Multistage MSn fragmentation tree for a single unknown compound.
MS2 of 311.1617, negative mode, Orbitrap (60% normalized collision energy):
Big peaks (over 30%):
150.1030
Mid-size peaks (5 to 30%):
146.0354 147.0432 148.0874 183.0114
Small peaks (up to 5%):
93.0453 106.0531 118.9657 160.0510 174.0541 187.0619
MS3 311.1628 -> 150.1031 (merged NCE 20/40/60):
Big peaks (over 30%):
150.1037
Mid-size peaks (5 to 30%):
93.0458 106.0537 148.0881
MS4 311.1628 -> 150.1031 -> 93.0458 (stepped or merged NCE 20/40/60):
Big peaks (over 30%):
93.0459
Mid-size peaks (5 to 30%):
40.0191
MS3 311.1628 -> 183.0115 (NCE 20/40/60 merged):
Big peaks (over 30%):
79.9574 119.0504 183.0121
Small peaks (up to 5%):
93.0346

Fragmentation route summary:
C16H19N6O- -(C8H7N3O)-> C8H12N3- -(C3H7N)-> C5H5N2-
How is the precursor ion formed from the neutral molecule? [M-H]-
Molecular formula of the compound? C16H20N6O
Canonical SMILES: COc1ccc2[nH]c(CN3CCC(c4ncc[nH]4)CC3)nc2n1
